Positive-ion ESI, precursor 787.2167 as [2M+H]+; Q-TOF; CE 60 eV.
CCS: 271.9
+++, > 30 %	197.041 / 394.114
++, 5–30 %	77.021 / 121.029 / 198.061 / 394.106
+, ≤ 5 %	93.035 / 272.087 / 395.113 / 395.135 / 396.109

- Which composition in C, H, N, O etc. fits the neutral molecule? C19H18ClF2N3O2
- Structure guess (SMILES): O=C(c1ccc(OC2CC2(F)F)cc1)N1CCC(c2ncc(Cl)cn2)CC1
- Proper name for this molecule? 5-chloro-2-{1-[4-(2,2-difluorocyclopropoxy)benzoyl]piperidin-4-yl}pyrimidine
